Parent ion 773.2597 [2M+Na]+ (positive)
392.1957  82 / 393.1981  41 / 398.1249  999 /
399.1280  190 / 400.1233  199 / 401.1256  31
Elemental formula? C19H22ClN3O3
Which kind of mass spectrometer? Bruker timsTOF Pro 2
CE: 20/40/60 eV combined
CCS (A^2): 277.2
